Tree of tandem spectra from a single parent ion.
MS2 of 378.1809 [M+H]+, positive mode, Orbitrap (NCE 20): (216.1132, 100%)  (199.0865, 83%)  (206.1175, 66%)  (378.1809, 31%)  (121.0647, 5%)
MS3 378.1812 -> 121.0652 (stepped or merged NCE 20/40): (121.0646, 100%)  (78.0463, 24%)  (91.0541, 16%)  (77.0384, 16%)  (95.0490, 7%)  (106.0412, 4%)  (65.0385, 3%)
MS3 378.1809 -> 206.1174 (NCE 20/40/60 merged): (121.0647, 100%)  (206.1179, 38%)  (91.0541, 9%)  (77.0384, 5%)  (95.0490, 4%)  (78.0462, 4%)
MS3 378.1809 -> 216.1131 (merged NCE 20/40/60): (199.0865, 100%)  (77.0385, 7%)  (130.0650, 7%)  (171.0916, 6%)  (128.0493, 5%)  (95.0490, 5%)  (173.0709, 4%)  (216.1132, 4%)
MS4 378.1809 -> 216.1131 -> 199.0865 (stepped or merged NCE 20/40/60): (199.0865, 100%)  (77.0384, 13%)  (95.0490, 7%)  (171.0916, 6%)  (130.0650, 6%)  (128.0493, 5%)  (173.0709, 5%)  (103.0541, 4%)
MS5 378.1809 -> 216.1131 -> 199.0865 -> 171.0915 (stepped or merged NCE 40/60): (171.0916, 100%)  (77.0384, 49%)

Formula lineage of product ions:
C22H24N3O3+ -(C14H15N3O2)-> C8H9O+
C22H24N3O3+ -(C10H8N2O)-> C12H16NO2+
C22H24N3O3+ -(C10H10O2)-> C12H14N3O+ -(H3N)-> C12H11N2O+ -(CO)-> C11H11N2+
FORMULA: C22H23N3O3
SMILES: COc1ccc(CCC(=O)NCCn2nc(-c3ccccc3)ccc2=O)cc1
